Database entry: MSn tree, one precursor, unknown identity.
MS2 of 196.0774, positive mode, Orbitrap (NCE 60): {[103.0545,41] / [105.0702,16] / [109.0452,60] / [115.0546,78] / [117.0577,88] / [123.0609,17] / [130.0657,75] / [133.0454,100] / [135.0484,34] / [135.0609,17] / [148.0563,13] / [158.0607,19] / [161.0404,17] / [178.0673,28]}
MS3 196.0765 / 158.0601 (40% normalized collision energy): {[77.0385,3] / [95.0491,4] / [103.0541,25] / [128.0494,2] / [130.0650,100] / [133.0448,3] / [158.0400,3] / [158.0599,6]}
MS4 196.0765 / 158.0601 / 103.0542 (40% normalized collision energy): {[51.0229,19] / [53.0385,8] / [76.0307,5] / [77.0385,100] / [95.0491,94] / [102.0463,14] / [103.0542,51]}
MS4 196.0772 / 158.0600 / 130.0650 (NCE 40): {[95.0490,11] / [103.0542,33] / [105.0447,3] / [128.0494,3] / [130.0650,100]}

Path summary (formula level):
C10H11FNO2+, minus FH3O gives C10H8NO+, minus C2HNO gives C8H7+
C10H11FNO2+, minus FH3O gives C10H8NO+, minus CO gives C9H8N+
{"adduct": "[M+H]+", "formula": "C10H10FNO2", "smiles": "O=C(O)c1ccc(F)c2c1CNCC2"}
